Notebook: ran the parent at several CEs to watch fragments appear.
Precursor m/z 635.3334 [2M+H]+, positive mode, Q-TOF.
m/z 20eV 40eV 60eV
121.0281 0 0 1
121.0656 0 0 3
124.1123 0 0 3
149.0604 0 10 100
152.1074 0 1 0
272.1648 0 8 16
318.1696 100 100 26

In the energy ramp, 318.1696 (C18H24NO4+) starts as the base peak and 149.0604 (C9H9O2+) ends as it.
formula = C18H23NO4
smiles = CCOc1cccc(C(=O)N2CC3CCCCC3(C(=O)O)C2)c1
